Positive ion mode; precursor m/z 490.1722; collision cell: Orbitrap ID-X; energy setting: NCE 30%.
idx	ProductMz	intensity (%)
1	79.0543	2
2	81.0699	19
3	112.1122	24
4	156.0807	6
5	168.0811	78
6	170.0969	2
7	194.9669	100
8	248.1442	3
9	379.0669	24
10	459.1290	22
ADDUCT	[M+H]+
NEUTRAL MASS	489.1642
PRECURSOR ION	C28H29ClN3OS+
FRAGMENTS	459.1290 C27H24ClN2OS+, 379.0669 C21H16ClN2OS+, 194.9669 C9H4ClOS+, 168.0811 C12H10N+, 156.0807 C11H10N+, 112.1122 C7H14N+, 81.0699 C6H9+
NEUTRAL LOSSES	CH5N (methylamine) to 459.1290
FORMULA	C28H28ClN3OS
RDBE	16
CLASS	Pyridines and derivatives / Phenylpyridines
GROUPS	amide; secondary amine; benzene ring; pyridine; thiophene; aryl chloride
SMILES	s1c(C(=O)N(Cc2cccc(-c3ccncc3)c2)C2CCC(NC)CC2)c(Cl)c2ccccc12
